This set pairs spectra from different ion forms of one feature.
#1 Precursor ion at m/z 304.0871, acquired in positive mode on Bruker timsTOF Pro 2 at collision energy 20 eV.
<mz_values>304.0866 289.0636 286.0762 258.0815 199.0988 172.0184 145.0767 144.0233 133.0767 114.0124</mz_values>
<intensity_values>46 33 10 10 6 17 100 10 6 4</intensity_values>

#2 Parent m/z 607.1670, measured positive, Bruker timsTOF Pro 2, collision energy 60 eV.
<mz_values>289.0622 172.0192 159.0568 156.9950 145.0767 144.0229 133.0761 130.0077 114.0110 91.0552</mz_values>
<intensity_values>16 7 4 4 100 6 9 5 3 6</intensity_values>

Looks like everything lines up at 303.0798 from 304.0871 as [M+H]+; 303.0799 from 607.1670 as [2M+H]+ neutral.
formula: C13H13N5O2S
fragments: from the [M+H]+ precursor, 289.0636 C12H11N5O2S+, 286.0762 C13H12N5OS+, 258.0815 C12H12N5S+, 145.0767 C9H9N2+, 144.0233 C4H6N3OS+
smiles: Cc1cccc(-c2noc(Cn3cnnc3S(C)=O)n2)c1
